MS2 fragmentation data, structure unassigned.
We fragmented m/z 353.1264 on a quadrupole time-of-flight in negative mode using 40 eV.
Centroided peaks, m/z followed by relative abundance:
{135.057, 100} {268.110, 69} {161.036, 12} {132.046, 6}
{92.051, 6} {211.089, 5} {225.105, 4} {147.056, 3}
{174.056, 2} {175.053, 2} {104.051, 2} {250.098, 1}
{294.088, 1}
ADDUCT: [M-H]-
FORMULA: C18H18N4O4
SMILES: CC(=O)N(CC(=O)Nc1cccc(C(=O)NC(N)=O)c1)c1ccccc1
